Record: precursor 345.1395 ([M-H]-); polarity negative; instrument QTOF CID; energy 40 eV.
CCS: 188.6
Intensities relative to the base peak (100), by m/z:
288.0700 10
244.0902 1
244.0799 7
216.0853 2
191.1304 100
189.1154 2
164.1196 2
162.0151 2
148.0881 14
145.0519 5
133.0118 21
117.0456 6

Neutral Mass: 346.1463
Precursor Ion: C17H21N4O2S-
Fragments: 288.0700 C13H12N4O2S-; 244.0799 C14H14NOS-; 191.1304 C10H15N4-; 148.0881 C8H10N3-; 117.0456 C7H5N2-
Formula: C17H22N4O2S
Rdbe: 9
Groups: sulfonamide, benzene ring, pyrrolidine
Smiles: C1CC1C1CN(S(=O)(=O)Cc2ccccc2)CC1c1nc(C)n[nH]1
